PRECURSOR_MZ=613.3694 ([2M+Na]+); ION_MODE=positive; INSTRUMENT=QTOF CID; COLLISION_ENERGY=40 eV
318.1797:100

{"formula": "C15H25N3O3"}
